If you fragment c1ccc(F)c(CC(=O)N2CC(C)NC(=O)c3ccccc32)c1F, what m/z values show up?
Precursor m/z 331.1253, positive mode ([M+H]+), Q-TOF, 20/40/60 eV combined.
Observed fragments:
91.0545 4 C7H7+
106.0653 2 C7H8N+
115.0548 2 C9H7+
117.0574 6 C8H7N+
118.0654 29 C8H8N+
127.0358 30 C7H5F2+
132.0813 12 C9H10N+
134.0971 11
142.0652 2 C10H8N+
159.0919 11 C10H11N2+
160.0790 7
177.1029 100
331.1251 4 C18H17F2N2O2+
